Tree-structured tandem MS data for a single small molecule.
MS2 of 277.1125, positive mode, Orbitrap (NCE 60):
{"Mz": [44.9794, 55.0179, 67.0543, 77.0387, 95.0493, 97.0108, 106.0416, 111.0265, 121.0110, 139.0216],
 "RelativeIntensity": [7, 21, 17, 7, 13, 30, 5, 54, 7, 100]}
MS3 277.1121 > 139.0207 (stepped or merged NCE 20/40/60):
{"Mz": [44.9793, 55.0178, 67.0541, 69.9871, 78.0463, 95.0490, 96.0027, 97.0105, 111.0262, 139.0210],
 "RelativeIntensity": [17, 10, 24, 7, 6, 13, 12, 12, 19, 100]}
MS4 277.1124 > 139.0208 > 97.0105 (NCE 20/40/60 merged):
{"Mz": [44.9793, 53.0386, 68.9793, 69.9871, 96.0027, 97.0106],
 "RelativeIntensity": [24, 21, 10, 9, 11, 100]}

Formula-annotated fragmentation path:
C13H17N4OS+ -(C6H10N4)-> C7H7OS+ -(C2H2O)-> C5H5S+
Adduct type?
[M+H]+
Neutral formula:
C13H16N4OS
Structure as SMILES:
CCc1ccsc1C(=O)Nc1nnc(C)n1C1CC1
